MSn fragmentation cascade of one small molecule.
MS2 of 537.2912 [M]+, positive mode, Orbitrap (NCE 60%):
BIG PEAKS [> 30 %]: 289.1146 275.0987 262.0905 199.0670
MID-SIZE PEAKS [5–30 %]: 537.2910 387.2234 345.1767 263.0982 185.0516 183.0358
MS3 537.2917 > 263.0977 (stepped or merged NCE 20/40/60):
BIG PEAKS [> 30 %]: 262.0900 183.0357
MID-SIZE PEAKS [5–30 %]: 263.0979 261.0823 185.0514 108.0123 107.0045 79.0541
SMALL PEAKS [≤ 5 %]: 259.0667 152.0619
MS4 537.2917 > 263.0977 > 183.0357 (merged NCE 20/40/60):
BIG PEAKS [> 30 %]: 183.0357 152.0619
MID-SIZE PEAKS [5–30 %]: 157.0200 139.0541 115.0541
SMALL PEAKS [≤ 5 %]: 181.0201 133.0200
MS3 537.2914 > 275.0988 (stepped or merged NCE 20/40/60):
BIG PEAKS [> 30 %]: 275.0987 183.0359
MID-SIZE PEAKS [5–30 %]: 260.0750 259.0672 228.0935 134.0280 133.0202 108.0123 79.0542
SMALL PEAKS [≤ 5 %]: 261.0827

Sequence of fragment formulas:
C36H42O2P+ -(C18H26O2)-> C18H16P+ -(C6H8)-> C12H8P+
C36H42O2P+ -(C17H26O2)-> C19H16P+
{"formula": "C36H42O2P+", "name": "SKQ-1 ion", "smiles": "CC1=C(C)C(=O)C(CCCCCCCCCC[P+](c2ccccc2)(c2ccccc2)c2ccccc2)=CC1=O"}
